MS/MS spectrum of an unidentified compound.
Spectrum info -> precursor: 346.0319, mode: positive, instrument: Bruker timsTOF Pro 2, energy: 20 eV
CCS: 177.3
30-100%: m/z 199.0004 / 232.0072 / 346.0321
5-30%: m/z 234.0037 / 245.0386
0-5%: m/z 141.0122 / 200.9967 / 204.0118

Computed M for [M+H]+: 346.0319 - 1.0073 = 345.0246
114 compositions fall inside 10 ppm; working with C15H11N3O3S2 (+1.3 ppm; RDBE 12).
Consistent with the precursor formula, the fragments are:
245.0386 C12H9N2O2S+, loss of C3H3NOS
232.0072 C11H6NO3S+, loss of C4H6N2S
204.0118 C10H6NO2S+, loss of C5H6N2OS
Annotated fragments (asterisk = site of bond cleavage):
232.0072 *C(=O)c1cnc(-c2ccc3c(c2)OCO3)s1
204.0118 *c1cnc(-c2ccc3c(c2)OCO3)s1
Compound: CN(C(=O)c1cnc(-c2ccc3c(c2)OCO3)s1)c1nccs1; Formula: C15H11N3O3S2
